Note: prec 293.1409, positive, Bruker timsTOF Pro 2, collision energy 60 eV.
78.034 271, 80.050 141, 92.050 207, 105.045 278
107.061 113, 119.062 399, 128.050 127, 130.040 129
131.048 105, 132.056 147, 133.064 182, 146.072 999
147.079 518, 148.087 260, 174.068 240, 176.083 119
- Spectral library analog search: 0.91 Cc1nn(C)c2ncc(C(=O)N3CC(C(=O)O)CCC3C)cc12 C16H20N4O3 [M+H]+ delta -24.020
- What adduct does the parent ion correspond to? [M+H]+
- What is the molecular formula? C17H16N4O
- Annotated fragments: 176.083 C9H10N3O+, 174.068 C9H8N3O+, 148.087 C8H10N3+, 146.072 C8H8N3+, 132.056 C7H6N3+, 130.040 C7H4N3+, 128.050 C9H6N+, 92.050 C6H6N+
- Which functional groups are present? amide; benzene ring; pyridine; pyrazole
- Proposed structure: c1ccc2c(c1)CCN2C(=O)c1cnc2c(c1)c(C)nn2C
